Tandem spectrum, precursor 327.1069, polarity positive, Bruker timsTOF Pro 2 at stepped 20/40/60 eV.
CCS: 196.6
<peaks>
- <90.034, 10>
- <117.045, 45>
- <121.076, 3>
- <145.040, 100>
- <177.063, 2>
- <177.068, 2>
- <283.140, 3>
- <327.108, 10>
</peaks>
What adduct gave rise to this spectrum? [M+H]+. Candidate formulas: C14H13F3N4O2 (+1.7 ppm), C12H10N10O2 (+2.5 ppm), C17H20F2S2 (+6.7 ppm), C10H20Cl2N6O2 (-8.8 ppm), C9H11F5N8 (-9.4 ppm); 70 CHNOPSFCl formulas within 10 ppm. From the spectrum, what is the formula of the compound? C14H13F3N4O2. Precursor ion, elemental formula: C14H14F3N4O2+. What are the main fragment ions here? 145.040 C8H5N2O+, 117.045 C7H5N2+. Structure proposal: NC(=O)C1CN(C(=O)c2ccc3[nH]cnc3c2)CC1C(F)(F)F. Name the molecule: (3S,4S)-1-(1H-1,3-benzodiazole-5-carbonyl)-4-(trifluoromethyl)pyrrolidine-3-carboxamide.
